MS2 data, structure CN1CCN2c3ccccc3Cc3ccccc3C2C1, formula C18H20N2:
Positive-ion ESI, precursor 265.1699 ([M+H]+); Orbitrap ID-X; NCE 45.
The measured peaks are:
> 58.0649=100
> 70.0649=18
> 91.0540=8
> 118.0649=15
> 120.0807=8
> 146.0964=7
> 158.0965=6
> 161.1074=6
> 208.1125=52
> 222.1284=8
> 263.1550=10
> 265.1708=10
